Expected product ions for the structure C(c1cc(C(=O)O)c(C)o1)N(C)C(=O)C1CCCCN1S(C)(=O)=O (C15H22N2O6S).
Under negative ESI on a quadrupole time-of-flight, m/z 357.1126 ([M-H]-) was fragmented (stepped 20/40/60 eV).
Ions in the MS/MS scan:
idx        Mass       abundance  Ion
1          78.9864    0.51       CH3O2S-
2          124.0770   0.05       C7H10NO-
3          137.0245   0.08       C7H5O3-
4          188.0390   0.05       C7H10NO3S-
5          219.0813   0.09       C8H15N2O3S-
6          235.1454   0.08       C13H19N2O2-
7          313.1234   0.26       C14H21N2O4S-
8          357.1135   1.00       C15H21N2O6S-
Ion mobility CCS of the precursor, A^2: 190.0
